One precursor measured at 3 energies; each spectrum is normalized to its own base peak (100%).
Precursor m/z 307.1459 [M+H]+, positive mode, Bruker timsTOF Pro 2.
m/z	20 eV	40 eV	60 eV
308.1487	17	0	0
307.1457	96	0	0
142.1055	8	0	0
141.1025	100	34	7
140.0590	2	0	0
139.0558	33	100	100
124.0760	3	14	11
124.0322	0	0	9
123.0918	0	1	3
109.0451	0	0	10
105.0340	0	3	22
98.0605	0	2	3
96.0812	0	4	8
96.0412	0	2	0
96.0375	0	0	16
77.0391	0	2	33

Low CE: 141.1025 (C7H13N2O+) most intense. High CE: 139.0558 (C8H8FO+) most intense.
Fragments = 141.1025 C7H13N2O+, 139.0558 C8H8FO+, 124.0760 C7H10NO+, 109.0451 C7H6F+, 105.0340 C7H5O+, 96.0375 C6H5F+, 77.0391 C6H5+
Formula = C16H19FN2O3
Smiles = COc1ccc(CC(=O)N2CCCC3C(=O)NCC32)cc1F
